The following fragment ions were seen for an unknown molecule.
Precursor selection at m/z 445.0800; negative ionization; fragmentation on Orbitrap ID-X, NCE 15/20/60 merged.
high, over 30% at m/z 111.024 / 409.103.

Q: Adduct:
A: [M+Cl]-
Q: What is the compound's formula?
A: C22H19FN2O3S
Q: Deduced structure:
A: O=C(COc1ccccc1F)Nc1ccc2c(c1)CN(C(=O)c1cccs1)CC2
